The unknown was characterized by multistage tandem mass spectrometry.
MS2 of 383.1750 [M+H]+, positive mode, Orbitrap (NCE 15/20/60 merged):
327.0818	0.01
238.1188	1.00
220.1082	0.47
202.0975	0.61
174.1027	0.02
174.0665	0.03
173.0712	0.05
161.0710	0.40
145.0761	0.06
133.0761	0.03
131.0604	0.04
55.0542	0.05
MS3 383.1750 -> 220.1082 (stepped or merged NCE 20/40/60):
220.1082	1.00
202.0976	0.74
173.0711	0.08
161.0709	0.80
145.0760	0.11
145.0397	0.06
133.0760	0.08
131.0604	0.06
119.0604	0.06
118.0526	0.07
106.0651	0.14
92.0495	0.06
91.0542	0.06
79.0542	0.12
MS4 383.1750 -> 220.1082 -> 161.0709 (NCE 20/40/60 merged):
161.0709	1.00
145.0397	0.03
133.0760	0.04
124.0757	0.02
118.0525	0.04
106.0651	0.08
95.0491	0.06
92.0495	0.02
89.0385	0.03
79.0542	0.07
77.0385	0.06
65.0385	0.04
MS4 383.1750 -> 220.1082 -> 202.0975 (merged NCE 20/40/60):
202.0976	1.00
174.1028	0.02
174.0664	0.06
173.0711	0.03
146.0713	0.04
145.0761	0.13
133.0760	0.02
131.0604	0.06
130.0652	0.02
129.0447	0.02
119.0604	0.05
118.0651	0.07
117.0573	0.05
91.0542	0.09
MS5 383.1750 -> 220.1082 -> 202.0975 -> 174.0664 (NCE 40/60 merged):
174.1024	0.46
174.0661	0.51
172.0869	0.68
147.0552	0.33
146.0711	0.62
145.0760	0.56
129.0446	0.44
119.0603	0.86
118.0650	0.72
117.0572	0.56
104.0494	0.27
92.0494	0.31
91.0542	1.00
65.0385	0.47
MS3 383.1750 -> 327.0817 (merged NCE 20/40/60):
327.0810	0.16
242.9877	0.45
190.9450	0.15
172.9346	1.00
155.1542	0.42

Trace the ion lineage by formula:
C17H27N4O4S+ -(C6H13NO2S)-> C11H14N3O2+ -(C2H5NO)-> C9H9N2O+
C17H27N4O4S+ -(C6H13NO2S)-> C11H14N3O2+ -(H2O)-> C11H12N3O+ -(C2H4)-> C9H8N3O+
C17H27N4O4S+ -(H12N2O)-> C17H15N2O3S+
1. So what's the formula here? C17H26N4O4S
2. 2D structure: CC(=O)NCC1CCn2ncc(C(=O)NS(=O)(=O)C3CCCCC3)c2C1
